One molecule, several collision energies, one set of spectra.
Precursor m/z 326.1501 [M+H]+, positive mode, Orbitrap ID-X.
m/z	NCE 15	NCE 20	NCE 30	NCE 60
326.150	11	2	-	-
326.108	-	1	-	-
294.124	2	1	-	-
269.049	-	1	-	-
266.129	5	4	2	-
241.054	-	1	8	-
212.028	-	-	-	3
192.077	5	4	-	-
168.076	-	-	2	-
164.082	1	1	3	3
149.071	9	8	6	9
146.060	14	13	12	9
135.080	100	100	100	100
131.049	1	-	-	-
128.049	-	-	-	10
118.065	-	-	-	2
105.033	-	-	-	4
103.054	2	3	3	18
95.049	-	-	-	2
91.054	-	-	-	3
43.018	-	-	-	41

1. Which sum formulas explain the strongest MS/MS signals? 135.080 C9H11O+; 103.054 C8H7+
2. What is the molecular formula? C18H19N3O3
3. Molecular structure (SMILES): COC(C)(c1ccccc1)c1nc(-c2ccc(C)n(C)c2=O)no1
